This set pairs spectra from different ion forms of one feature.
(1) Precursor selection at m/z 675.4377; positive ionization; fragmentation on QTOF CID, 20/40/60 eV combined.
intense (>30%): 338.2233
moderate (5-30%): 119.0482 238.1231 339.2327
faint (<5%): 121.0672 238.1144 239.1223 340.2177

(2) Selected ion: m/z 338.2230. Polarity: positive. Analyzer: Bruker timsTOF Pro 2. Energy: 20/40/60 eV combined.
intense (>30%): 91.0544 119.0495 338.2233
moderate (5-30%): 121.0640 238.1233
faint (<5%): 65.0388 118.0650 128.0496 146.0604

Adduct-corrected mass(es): 337.2152 from 675.4377 as [2M+H]+, 337.2157 from 338.2230 as [M+H]+.
From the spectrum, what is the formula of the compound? C21H27N3O. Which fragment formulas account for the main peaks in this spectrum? from the [2M+H]+ precursor, 338.2233 C21H28N3O+, 238.1231 C16H16NO+, 119.0482 C8H7O+. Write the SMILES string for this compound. Cc1cccc(C(=O)Nc2ccc(CCN3CCN(C)CC3)cc2)c1.
